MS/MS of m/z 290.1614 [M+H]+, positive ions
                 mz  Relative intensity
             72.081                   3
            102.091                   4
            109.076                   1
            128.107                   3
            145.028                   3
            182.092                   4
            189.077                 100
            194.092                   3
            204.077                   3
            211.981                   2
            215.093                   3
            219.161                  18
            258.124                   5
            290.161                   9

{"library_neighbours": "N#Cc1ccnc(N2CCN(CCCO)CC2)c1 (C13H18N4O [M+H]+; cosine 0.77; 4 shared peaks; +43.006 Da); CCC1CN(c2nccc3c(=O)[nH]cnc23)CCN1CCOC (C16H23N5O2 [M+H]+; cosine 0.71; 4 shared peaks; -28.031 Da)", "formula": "C14H19N5O2", "precursor_ion": "C14H20N5O2+", "fragments": "189.077 C9H9N4O+; 102.091 C5H12NO+", "groups": "methoxy; tertiary amine; pyridine; piperazine; pyrimidine", "smiles": "COCCN1CCN(c2nccc3c(=O)[nH]cnc23)CC1", "instrument": "Orbitrap ID-X", "collision_energy": "NCE 30"}
